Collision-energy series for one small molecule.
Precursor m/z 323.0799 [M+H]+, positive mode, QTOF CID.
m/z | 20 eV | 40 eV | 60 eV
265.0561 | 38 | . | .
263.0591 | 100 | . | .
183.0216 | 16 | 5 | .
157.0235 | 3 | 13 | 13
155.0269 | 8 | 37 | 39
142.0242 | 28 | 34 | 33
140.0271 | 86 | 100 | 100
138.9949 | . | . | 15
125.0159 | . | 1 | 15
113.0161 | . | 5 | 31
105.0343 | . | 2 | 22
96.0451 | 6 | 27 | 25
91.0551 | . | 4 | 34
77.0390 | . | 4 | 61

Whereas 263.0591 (C13H12ClN2O2+) is the most intense fragment under gentle conditions, 140.0271 (C7H7ClN+) prevails under harsh ones.
1. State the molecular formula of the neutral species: C15H15ClN2O4
2. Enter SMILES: COC(=O)C(NC(=O)Cc1cc(C)on1)c1ccccc1Cl
